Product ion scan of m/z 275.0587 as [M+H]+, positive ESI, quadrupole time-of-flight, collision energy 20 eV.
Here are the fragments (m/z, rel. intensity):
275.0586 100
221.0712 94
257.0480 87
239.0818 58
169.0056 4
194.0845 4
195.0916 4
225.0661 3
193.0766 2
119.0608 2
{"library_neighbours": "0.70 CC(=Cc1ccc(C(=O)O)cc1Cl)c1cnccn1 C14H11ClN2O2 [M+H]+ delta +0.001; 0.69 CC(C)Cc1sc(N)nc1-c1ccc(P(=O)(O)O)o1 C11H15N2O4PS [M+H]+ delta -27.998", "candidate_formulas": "C14H11ClN2O2 (+1.9 ppm), C9H16F2O3S2 (+1.9 ppm), C12H7F5N2 (-5.5 ppm), C10H17Cl2FO3 (-9.0 ppm); 45 CHNOPSFCl formulas within 10 ppm", "formula": "C14H11ClN2O2", "groups": "carboxylic acid, benzene ring, aryl chloride", "smiles": "CC(=Cc1cccc(C(=O)O)c1Cl)c1cnccn1"}
